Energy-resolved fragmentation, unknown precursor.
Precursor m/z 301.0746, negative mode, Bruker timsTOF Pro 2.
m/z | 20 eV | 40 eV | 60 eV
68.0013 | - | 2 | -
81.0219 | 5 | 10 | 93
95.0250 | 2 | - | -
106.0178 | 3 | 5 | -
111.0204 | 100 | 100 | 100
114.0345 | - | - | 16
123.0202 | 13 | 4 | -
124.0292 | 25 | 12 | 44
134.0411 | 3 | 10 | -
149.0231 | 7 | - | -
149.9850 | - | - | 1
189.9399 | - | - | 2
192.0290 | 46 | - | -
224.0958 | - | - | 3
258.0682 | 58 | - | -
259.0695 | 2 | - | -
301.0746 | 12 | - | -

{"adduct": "[M-H]-", "formula": "C14H11FN4O3", "smiles": "O=c1ccn(Cc2nc(Cc3cccc(F)c3)no2)c(=O)[nH]1"}
